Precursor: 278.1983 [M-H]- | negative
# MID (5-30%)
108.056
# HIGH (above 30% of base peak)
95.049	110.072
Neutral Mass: 279.2059
Formula: C14H25N5O
Precursor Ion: C14H24N5O-
Fragments: 110.072 C5H8N3-; 108.056 C5H6N3-
Smiles: CCC(CNC(=O)Nc1cc(C)nn1C)N1CCCC1
Name: 3-(1,3-dimethyl-1H-pyrazol-5-yl)-1-[2-(pyrrolidin-1-yl)butyl]urea
Instrument: Bruker timsTOF Pro 2
Collision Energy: 40 eV
Ccs: 176.5
